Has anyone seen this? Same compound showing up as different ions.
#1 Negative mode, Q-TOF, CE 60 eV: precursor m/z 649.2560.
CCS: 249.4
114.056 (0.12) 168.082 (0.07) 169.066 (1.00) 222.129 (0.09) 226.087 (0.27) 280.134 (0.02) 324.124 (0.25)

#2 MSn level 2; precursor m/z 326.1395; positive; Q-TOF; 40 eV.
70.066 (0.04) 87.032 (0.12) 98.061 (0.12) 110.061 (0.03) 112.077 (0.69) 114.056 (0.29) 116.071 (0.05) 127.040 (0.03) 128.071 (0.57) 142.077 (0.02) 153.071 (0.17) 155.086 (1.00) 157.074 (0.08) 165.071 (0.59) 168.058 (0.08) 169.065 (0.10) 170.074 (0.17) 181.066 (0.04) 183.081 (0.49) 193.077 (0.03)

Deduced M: 325.1316 from 649.2560 as [2M-H]-; 325.1322 from 326.1395 as [M+H]+.
1. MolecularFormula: C19H19NO4
2. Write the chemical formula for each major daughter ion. from the [M+H]+ precursor, 183.081 C13H11O+; 165.071 C13H9+; 155.086 C12H11+; 128.071 C6H10NO2+; 112.077 C6H10NO+
3. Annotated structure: O(CC(=O)N1CCC(C(=O)O)C1)c1ccccc1-c1ccccc1
